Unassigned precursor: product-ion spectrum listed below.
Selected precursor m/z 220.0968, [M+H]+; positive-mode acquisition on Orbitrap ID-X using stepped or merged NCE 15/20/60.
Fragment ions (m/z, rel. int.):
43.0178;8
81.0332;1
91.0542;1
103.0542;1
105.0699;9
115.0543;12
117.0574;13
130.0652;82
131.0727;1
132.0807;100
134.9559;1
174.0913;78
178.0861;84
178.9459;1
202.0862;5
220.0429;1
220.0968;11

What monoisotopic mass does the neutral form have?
219.0895
What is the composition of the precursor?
C12H14NO3+
Dominant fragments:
178.0861 C10H12NO2+, 132.0807 C9H10N+, 130.0652 C9H8N+
Which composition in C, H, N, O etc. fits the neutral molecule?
C12H13NO3
What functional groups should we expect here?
carboxylic acid; amide; benzene ring
Propose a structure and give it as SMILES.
CC(=O)N1Cc2ccccc2CC1C(=O)O
